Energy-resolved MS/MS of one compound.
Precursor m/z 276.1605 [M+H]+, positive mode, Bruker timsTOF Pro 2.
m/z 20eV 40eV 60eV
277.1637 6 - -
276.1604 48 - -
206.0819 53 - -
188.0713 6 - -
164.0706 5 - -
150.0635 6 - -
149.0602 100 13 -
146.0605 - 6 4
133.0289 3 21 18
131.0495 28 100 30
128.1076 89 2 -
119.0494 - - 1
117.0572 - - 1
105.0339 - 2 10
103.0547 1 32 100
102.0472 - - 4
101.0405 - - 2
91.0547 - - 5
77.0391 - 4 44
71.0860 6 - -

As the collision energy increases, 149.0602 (C9H9O2+) gives way to 103.0547 (C8H7+) as the dominant ion.
Annotated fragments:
206.0819 C11H12NO3+; 149.0602 C9H9O2+; 133.0289 C8H5O2+; 131.0495 C9H7O+; 128.1076 C7H14NO+; 103.0547 C8H7+; 77.0391 C6H5+
Formula:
C16H21NO3
Suggested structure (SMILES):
CCC(CC)N(C)C(=O)CC1OC(=O)c2ccccc21
